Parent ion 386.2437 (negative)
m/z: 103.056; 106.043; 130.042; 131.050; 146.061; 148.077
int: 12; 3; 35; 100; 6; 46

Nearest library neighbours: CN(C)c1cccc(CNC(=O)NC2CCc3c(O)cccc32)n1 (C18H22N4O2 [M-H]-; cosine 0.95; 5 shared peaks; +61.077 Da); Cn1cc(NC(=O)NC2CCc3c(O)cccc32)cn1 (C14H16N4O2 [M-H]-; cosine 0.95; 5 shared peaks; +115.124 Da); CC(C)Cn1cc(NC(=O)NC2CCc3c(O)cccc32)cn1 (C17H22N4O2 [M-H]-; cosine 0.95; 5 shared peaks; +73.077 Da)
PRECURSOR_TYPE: [M-H]-
Uncharged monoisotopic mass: 387.2522
Candidate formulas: C22H33N3O3 (-3.1 ppm), C20H32F3N3O (+3.2 ppm), C20H30FN7 (-9.5 ppm); 31 CHNOPSFCl formulas within 10 ppm
Formula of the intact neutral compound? C22H33N3O3
Substructures: phenol, tertiary amine, urea, benzene ring, morpholine
Translate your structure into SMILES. O=C(NCC1(CN2CCOCC2)CCCCC1)NC1CCc2c(O)cccc21
Common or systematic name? 3-(4-hydroxy-2,3-dihydro-1H-inden-1-yl)-1-({1-[(morpholin-4-yl)methyl]cyclohexyl}methyl)urea
MS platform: Bruker timsTOF Pro 2
Collision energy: 60 eV
Collision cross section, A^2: 193.0
